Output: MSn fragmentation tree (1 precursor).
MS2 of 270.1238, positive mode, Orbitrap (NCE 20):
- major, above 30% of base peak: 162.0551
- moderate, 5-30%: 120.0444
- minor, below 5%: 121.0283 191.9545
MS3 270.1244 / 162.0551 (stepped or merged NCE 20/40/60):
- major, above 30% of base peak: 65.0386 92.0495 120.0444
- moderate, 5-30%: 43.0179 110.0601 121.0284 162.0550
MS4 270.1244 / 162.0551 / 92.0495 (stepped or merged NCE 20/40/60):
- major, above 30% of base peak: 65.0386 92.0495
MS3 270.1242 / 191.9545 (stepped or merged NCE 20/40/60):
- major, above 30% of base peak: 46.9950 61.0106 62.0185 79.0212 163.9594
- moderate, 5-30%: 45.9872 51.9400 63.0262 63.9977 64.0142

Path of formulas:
C15H16N3O2+, minus C6H8N2 gives C9H8NO2+, minus C3H2O2 gives C6H6N+
Adduct: [M+H]+
Formula: C15H15N3O2
Name: Tacedinaline
Smiles: CC(=O)Nc1ccc(C(=O)Nc2ccccc2N)cc1
